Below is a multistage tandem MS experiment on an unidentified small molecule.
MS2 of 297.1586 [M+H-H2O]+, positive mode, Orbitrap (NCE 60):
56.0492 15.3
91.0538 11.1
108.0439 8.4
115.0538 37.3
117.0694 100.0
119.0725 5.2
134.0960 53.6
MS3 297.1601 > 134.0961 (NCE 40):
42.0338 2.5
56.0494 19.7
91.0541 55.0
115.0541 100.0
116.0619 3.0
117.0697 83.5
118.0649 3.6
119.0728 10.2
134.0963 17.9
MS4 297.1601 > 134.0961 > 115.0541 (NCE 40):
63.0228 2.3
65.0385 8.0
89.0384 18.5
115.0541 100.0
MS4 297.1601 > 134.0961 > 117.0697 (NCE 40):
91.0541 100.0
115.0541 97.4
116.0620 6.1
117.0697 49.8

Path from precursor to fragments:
C18H21N2O2+ -(C9H9NO2)-> C9H12N+ -(H5N)-> C9H7+
C18H21N2O2+ -(C9H9NO2)-> C9H12N+ -(H3N)-> C9H9+
Formula	C18H22N2O3
Name	1-(4-ethoxyphenyl)-3-(2-hydroxy-2-phenylpropyl)urea
Smiles	CCOc1ccc(NC(=O)NCC(C)(O)c2ccccc2)cc1
